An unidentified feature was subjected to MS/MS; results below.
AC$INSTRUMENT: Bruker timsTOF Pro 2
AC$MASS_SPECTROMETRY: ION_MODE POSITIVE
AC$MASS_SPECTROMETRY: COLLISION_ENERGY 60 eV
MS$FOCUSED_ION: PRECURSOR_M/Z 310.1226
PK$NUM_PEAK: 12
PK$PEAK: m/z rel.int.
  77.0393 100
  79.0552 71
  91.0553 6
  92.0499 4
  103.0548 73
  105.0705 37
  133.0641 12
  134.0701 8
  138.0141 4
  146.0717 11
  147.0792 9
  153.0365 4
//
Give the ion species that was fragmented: [M+H]+. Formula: C14H19N3O3S. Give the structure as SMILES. CCc1ccc(S(=O)(=O)Nc2noc(C(C)(C)C)n2)cc1.
